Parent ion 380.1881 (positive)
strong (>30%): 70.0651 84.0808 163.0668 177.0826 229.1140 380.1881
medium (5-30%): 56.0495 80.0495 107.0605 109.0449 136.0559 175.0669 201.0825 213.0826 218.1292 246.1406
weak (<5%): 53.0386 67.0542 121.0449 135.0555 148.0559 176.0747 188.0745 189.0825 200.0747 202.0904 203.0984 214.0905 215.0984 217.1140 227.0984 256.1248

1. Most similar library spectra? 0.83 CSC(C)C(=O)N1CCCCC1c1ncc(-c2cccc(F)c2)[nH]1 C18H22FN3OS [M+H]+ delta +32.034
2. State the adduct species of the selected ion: [M+H]+
3. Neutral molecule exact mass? 379.1808
4. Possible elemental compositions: C21H22FN5O (0.0 ppm), C10H27F2N7O4S (-1.3 ppm), C24H21N5 (+3.0 ppm), C18H23F2N5O2 (-3.1 ppm), C19H27FN3O2P (-4.4 ppm); 33 CHNOPSFCl formulas within 5 ppm
5. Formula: C21H22FN5O
6. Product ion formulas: 229.1140 C14H14FN2+; 177.0826 C10H10FN2+; 163.0668 C9H8FN2+; 84.0808 C5H10N+; 70.0651 C4H8N+
7. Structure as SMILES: O=C(CCc1cncnc1)N1CCCCC1c1ncc(-c2cccc(F)c2)[nH]1
8. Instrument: Orbitrap ID-X
9. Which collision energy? stepped or merged NCE 20/45/60
